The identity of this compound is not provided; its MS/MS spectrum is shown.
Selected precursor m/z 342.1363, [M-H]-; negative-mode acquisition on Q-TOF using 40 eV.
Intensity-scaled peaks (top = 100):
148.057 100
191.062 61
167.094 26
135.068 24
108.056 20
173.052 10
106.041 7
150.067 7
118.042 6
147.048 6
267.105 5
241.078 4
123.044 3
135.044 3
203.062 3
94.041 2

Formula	C17H18FN5O2
Smiles	COC1CC(c2ncn[nH]2)N(C(=O)c2cc3c(C)cc(F)cc3[nH]2)C1
